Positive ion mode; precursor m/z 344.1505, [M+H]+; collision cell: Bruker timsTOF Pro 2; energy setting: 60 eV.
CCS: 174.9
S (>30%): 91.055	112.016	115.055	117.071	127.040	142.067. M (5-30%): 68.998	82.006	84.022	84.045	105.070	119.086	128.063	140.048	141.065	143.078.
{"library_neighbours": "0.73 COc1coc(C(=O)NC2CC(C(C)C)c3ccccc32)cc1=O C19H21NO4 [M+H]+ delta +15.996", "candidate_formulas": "C19H21NO5 (+3.6 ppm), C14H21F4NO4 (+7.4 ppm), C14H30ClNO2S2 (+7.5 ppm); 48 CHNOPSFCl formulas within 10 ppm", "formula": "C19H21NO5", "fragments": "142.067 C10H8N+, 128.063 C10H8+, 127.040 C6H7O3+, 117.071 C9H9+, 115.055 C9H7+, 105.070 C8H9+, 91.055 C7H7+, 84.022 C4H4O2+", "diagnostic_ions": "91.055 = benzyl/tropylium", "smiles": "COc1coc(C(=O)N2CC(c3ccccc3C)OCC2C)cc1=O"}
